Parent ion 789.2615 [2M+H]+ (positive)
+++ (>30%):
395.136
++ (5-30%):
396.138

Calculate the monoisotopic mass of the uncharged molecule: 394.1277. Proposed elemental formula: C20H18N4O5. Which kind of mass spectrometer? Bruker timsTOF Pro 2. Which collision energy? 20 eV. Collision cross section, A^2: 280.0.
